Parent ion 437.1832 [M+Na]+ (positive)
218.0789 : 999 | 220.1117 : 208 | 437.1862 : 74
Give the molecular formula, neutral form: C26H26N2O3. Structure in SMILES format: COc1ccccc1OCC(=O)N(C)C(c1ccc(C)cc1)c1c[nH]c2ccccc12. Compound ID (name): N-[1H-indol-3-yl(4-methylphenyl)methyl]-2-(2-methoxyphenoxy)-N-methylacetamide. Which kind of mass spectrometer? Orbitrap ID-X, MSn scans merged into one pseudo-MS2. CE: NCE 20/30/40/60 merged.
